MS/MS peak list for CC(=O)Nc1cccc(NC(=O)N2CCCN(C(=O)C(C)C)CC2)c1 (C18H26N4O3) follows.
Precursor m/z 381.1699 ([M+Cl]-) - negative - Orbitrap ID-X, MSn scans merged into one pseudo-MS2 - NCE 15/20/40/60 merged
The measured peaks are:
70.0656  14 [C4H8N-]
86.0607  28 [C4H8NO-]
133.0400  17
169.1346  25 [C9H17N2O-]
175.0511  85 [C9H7N2O2-]
345.1932  100 [C18H25N4O3-]
381.1700  17
